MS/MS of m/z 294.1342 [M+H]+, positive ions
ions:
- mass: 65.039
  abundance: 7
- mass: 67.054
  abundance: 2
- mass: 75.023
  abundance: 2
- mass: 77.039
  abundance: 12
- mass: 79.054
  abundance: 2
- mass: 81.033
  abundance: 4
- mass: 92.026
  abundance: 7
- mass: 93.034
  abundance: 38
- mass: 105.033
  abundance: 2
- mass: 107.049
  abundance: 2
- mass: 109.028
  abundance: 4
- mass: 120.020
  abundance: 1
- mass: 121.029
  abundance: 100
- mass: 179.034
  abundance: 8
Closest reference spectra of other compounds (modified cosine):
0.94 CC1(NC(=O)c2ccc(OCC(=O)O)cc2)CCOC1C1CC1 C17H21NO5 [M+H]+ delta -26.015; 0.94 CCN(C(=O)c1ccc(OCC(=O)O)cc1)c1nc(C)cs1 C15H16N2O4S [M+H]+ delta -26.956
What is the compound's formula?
C15H19NO5
Major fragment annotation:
179.034 C9H7O4+, 121.029 C7H5O2+, 93.034 C6H5O+, 77.039 C6H5+, 65.039 C5H5+
Structure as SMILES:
COC1CCCC1NC(=O)c1ccc(OCC(=O)O)cc1
MS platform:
Bruker timsTOF Pro 2
Which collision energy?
60 eV
Collision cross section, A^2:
170.8
